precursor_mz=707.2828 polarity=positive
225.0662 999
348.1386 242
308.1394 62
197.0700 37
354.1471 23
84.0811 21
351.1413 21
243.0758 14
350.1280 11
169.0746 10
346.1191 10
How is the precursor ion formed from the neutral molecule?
[2M+H]+
Anyone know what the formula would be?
C19H19N3O4
Precursor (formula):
C38H39N6O8+
Give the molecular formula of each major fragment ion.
308.1394 C18H18N3O2+; 225.0662 C13H9N2O2+; 197.0700 C12H9N2O+
Diagnostic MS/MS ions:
84.0811 = tetrahydropyridinium (piperidine type)
2D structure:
O=C(Nc1cccc(C(=O)N2CCCCC2C(=O)O)c1)c1cccnc1
Give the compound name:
1-[3-(pyridine-3-amido)benzoyl]piperidine-2-carboxylic acid
MS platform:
Bruker timsTOF Pro 2
Energy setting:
60 eV
CCS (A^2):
257.0
